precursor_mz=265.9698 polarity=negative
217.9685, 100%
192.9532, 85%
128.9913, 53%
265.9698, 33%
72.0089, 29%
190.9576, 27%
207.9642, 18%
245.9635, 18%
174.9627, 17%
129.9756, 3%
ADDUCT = [M-H]-
NEUTRAL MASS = 266.9768
FORMULA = C8H7ClFNO4S
PRECURSOR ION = C8H6ClFNO4S-
RDBE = 5
SMILES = O=C(O)CNS(=O)(=O)c1cc(Cl)ccc1F
INSTRUMENT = Orbitrap ID-X
COLLISION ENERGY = 20% (normalized)
